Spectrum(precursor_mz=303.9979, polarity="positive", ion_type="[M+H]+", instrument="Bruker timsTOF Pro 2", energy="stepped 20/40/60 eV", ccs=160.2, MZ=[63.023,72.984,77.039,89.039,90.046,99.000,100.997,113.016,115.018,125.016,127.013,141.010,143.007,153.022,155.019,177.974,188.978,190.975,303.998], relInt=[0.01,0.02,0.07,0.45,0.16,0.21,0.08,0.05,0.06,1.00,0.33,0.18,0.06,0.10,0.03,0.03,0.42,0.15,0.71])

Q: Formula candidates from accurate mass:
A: C10H10ClN3O2S2 (+1.1 ppm), C7H8ClF2N3O4S (+4.7 ppm), C8H9ClF3N3S2 (+9.1 ppm); 56 CHNOPSFCl formulas within 10 ppm
Q: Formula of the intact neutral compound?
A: C10H10ClN3O2S2
Q: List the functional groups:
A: sulfonamide; benzene ring; aryl chloride
Q: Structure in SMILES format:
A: Cc1ccc(S(=O)(=O)Nc2nnc(C)s2)c(Cl)c1
Q: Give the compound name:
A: 2-chloro-4-methyl-N-(5-methyl-1,3,4-thiadiazol-2-yl)benzene-1-sulfonamide
